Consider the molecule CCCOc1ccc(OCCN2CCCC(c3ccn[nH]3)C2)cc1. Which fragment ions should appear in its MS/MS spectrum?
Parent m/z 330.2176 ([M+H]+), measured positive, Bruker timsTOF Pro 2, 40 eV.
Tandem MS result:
BEGIN PEAKS
81.0453 12
95.0620 7
96.0584 8
96.0814 19
107.0609 8
108.0704 21
109.0293 13
119.0613 22
120.0691 100
123.0799 3
133.0771 6
134.0847 28
135.0924 35
137.0608 12
150.1037 10
152.1191 8
164.1192 24
178.1349 42
248.1649 5
330.2177 10
END PEAKS
CCS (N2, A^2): 189.1
